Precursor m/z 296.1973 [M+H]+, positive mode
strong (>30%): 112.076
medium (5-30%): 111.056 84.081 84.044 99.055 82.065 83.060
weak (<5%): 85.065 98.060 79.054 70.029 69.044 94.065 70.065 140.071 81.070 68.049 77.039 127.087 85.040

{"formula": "C15H25N3O3", "fragments": "112.076 C6H10NO+, 111.056 C5H7N2O+, 84.081 C5H10N+", "smiles": "COC1(CCN2CC(C)OC(c3nnc(C)o3)C2)CCC1", "instrument": "Bruker timsTOF Pro 2", "collision_energy": "60 eV", "ccs": "174.2"}
